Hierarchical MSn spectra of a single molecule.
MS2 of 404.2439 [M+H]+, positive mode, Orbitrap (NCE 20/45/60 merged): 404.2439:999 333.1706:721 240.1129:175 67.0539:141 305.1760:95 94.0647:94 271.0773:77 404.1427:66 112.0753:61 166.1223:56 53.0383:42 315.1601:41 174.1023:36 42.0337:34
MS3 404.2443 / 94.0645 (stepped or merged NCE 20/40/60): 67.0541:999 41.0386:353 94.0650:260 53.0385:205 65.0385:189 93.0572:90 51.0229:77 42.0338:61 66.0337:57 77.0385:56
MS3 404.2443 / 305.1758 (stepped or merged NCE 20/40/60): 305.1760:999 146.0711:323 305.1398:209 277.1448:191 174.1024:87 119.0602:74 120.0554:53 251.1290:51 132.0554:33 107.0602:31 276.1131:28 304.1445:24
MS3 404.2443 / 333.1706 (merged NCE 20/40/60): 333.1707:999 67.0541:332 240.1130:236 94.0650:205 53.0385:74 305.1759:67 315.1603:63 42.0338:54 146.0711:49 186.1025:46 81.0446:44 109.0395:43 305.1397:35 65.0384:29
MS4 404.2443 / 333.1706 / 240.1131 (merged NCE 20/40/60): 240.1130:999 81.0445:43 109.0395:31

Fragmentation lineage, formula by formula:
C24H30N5O+, minus C18H22N4O gives C6H8N+
C24H30N5O+, minus C5H9NO gives C19H21N4+
C24H30N5O+, minus C4H9N gives C20H21N4O+
FORMULA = C24H29N5O
SMILES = C1CC1CNC(=O)C1CCCN(c2nccn3nc(-c4ccc(C)cc4C)cc23)C1
NAME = N-(cyclopropylmethyl)-1-[2-(2,4-dimethylphenyl)pyrazolo[1,5-a]pyrazin-4-yl]piperidine-3-carboxamide
